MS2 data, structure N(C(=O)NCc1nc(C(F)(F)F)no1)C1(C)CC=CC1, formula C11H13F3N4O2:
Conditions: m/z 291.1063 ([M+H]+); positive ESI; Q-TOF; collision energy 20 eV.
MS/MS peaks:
Ion m/z | rel. int. | annotation
79.0543 | 3 | C6H7+
81.0698 | 38 | C6H9+
98.0968 | 4 | C6H12N+
168.0384 | 76 | C4H5F3N3O+
211.0442 | 16 | C5H6F3N4O2+
291.1068 | 100 | C11H14F3N4O2+
Collision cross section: 158.1
